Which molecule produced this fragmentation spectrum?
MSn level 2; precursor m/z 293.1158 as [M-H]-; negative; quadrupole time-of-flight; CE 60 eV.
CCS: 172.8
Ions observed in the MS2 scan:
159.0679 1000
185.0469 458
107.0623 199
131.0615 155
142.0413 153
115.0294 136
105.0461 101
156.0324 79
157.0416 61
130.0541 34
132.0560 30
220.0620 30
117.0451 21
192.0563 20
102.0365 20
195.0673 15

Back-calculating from [M-H]-, 293.1158 + 1.0073 yields a neutral mass of 294.1231 Da.
Accurate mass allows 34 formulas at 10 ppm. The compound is C15H14N6O (+0.6 ppm, 12 rings plus double bonds).
Fragment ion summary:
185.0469 C9H5N4O-, loss of C6H8N2
159.0679 C8H7N4-, loss of C7H6N2O
142.0413 C8H4N3-, loss of C7H9N3O
115.0294 C7H3N2-, loss of C8H10N4O
107.0623 C6H7N2-, loss of C9H6N4O
105.0461 C6H5N2-, loss of C9H8N4O
Fragment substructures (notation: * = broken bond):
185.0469 *C(=O)Nc1cccc(-c2nnc[nH]2)c1
159.0679 *Nc1cccc(-c2nnc[nH]2)c1
142.0413 *c1cccc(-c2nnc[nH]2)c1
107.0623 *c1n[nH]c2c1CCC2
What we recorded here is N-[3-(4H-1,2,4-triazol-3-yl)phenyl]-1H,4H,5H,6H-cyclopenta[c]pyrazole-3-carboxamide, with formula C15H14N6O and SMILES O=C(Nc1cccc(-c2nnc[nH]2)c1)c1n[nH]c2c1CCC2.
